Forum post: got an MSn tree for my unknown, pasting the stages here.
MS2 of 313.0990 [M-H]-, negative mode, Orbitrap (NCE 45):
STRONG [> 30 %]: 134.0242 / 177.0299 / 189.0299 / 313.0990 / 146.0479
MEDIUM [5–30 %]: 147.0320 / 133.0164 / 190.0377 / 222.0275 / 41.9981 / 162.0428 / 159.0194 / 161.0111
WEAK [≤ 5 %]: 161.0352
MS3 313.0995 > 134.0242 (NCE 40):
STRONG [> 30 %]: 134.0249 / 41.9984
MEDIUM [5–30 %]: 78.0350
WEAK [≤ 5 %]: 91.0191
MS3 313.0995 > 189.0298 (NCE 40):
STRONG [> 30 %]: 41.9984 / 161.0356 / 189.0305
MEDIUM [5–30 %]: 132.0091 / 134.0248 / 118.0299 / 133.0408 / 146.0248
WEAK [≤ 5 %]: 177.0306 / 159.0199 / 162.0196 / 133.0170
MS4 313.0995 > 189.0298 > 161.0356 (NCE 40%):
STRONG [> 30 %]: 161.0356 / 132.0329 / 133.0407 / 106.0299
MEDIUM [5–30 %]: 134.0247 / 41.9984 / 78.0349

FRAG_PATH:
C17H14FN2O3- -(C10H10FNO)-> C7H4NO2-
C17H14FN2O3- -(C8H9F)-> C9H5N2O3- -(CO)-> C8H5N2O2-
1. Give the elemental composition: C17H15FN2O3
2. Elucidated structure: CC(CNC(=O)c1cccc2[nH]c(=O)oc12)c1cccc(F)c1
